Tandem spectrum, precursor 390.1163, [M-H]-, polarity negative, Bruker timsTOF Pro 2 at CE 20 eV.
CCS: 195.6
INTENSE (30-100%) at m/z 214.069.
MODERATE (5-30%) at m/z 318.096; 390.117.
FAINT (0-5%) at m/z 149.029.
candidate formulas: C20H19F2NO5 (+1.1 ppm), C20H23Cl2N3O (+4.5 ppm), C14H22ClN5O6 (-5.8 ppm), C21H18ClN5O (+9.2 ppm); 127 CHNOPSFCl formulas within 10 ppm
formula: C20H19F2NO5
precursor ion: C20H18F2NO5-
fragments: 318.096 C17H14F2NO3-; 214.069 C10H10F2NO2-
smiles: c1cc(CC(=O)N(CCC(=O)O)Cc2cccc(F)c2F)cc2c1OCCO2
